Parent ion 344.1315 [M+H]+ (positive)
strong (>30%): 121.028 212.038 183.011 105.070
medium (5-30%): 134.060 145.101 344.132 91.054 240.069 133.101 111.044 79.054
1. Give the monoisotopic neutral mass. 343.1242
2. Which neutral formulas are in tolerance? C19H21NO3S (0.0 ppm), C12H24ClFN3O3P (+4.2 ppm), C12H18FN7O2S (+4.5 ppm); 30 CHNOPSFCl formulas within 5 ppm
3. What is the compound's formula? C19H21NO3S
4. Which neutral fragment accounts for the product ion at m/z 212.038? C10H12
5. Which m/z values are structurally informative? 91.054 = benzyl/tropylium
6. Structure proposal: CC1(C)CN(C(=O)c2ccc(S(C)(=O)=O)cc2)C1c1ccccc1
7. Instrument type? Orbitrap ID-X
8. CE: stepped or merged NCE 15/20/60
